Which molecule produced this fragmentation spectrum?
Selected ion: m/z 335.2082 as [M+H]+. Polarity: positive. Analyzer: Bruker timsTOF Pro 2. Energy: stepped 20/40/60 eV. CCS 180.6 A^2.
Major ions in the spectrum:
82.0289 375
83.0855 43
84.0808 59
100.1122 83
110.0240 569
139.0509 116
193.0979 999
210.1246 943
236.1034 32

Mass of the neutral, [M+H]+ basis: 335.2082 - 1.0073 = 334.2009 Da
Exam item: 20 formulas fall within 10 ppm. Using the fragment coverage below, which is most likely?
C10H26N10OS -0.8 ppm, 100%
C17H26N4O3 +1.3 ppm, 100%
C12H27ClN8O +3.9 ppm, 100%
Tied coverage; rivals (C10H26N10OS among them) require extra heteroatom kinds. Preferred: C17H26N4O3, +1.3 ppm, RDBE 7.
Explained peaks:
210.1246 C10H16N3O2+, loss of C7H11NO
193.0979 C10H13N2O2+, loss of C7H14N2O
139.0509 C6H7N2O2+, loss of C11H20N2O
110.0240 C5H4NO2+, loss of C12H23N3O
100.1122 C6H14N+, loss of C11H13N3O3
84.0808 C5H10N+, loss of C12H17N3O3; tetrahydropyridinium (piperidine type)
82.0289 C4H4NO+, loss of C13H23N3O2
Rough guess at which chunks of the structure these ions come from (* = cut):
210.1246 *NC1CCN(C(=O)c2cc(C)no2)CC1
193.0979 *C1CCN(C(=O)c2cc(C)no2)CC1
110.0240 *C(=O)c1cc(C)no1
100.1122 *NC1CCCCC1
The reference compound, Cc1cc(C(=O)N2CCC(NC(=O)NC3CCCCC3)CC2)on1, has the formula C17H26N4O3.
